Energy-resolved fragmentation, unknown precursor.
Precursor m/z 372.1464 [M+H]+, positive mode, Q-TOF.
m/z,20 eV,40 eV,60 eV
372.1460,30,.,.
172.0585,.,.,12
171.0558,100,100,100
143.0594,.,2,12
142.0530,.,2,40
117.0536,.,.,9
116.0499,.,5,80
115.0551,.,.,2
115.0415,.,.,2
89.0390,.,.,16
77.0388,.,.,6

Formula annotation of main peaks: 171.0558 C10H7N2O+, 142.0530 C9H6N2+, 116.0499 C8H6N+, 89.0390 C7H5+. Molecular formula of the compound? C21H17N5O2. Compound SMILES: Cc1cc(Oc2ncccn2)ccc1NC(=O)c1ccn(-c2ccccc2)n1. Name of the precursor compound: N-[2-methyl-4-(pyrimidin-2-yloxy)phenyl]-1-phenyl-1H-pyrazole-3-carboxamide.
